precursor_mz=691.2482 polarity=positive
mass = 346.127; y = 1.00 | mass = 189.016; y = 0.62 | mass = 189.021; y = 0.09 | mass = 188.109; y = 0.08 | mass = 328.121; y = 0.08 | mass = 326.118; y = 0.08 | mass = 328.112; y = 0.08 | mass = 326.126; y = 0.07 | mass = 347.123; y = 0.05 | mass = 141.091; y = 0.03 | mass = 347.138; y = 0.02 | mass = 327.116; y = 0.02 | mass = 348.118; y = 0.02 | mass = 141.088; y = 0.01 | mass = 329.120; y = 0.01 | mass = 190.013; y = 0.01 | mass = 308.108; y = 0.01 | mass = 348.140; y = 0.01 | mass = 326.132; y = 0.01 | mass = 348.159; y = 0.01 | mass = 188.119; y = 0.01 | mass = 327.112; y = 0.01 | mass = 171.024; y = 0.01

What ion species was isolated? [2M+H]+. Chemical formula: C16H18F3NO4. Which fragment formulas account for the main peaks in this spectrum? 189.016 C8H4F3O2+. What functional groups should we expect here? carboxylic acid, amide, benzene ring, piperidine, aryl fluoride. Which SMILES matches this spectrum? O=C(O)CCC1CCCN(C(=O)c2ccc(F)cc2OC(F)F)C1. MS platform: Bruker timsTOF Pro 2. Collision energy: stepped 20/40/60 eV. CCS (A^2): 234.5.
